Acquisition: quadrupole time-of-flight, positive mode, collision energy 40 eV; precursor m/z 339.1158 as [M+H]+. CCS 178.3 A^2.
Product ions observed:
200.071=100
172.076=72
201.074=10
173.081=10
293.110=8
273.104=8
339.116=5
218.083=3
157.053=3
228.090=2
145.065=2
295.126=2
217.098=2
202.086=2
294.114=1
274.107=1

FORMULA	C16H16F2N2O4
SMILES	COc1ccc2cc(C(=O)NC(CC(F)F)C(=O)O)c(C)nc2c1
